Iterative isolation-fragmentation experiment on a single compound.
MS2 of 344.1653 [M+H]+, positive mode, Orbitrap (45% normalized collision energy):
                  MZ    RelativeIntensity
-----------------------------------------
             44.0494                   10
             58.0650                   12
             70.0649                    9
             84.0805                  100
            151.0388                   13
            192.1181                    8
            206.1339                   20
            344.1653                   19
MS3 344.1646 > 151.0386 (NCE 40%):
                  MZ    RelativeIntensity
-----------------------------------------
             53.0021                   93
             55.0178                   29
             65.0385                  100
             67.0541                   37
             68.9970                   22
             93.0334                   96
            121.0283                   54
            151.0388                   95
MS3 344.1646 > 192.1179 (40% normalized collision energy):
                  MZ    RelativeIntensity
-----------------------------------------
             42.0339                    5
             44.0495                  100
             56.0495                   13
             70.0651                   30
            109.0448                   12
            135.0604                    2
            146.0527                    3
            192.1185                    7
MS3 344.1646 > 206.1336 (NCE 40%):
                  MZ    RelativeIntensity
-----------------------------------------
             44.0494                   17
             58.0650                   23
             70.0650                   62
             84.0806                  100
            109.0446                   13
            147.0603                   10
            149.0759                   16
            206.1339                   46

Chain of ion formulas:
C20H23FNO3+ -(C12H16FN)-> C8H7O3+
C20H23FNO3+ -(C8H8O3)-> C12H15FN+
C20H23FNO3+ -(C7H6O3)-> C13H17FN+
Give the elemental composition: C20H22FNO3
Give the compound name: N-Methylparoxetine
Give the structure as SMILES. CN1CCC(c2ccc(F)cc2)C(COc2ccc3c(c2)OCO3)C1
